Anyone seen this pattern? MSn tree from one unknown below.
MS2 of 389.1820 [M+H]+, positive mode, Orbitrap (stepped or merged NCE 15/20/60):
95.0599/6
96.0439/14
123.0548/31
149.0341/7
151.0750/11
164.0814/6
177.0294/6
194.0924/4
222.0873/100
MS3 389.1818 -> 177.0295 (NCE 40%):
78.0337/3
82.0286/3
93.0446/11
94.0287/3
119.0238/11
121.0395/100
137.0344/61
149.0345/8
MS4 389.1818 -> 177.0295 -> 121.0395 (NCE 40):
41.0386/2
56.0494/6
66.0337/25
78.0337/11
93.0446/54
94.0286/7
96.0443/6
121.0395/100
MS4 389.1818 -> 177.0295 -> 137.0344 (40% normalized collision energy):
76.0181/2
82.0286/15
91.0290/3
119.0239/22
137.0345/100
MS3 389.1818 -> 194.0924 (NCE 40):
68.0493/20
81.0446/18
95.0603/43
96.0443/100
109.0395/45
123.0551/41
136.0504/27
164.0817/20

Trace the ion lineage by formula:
C19H25N4O5+ -(C11H20N2O2)-> C8H5N2O3+ -(C2O2)-> C6H5N2O+
C19H25N4O5+ -(C11H20N2O2)-> C8H5N2O3+ -(C2O)-> C6H5N2O2+
C19H25N4O5+ -(C10H13NO3)-> C9H12N3O2+
Question: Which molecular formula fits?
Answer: C19H24N4O5
Question: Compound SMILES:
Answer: CCNC(=O)Nc1ccc(OCC(=O)NCc2cc(OC)cc(OC)c2)nc1
Question: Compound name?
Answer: N-[(3,5-DIMETHOXYPHENYL)METHYL]-2-({5-[(ETHYLCARBAMOYL)AMINO]PYRIDIN-2-YL}OXY)ACETAMIDE
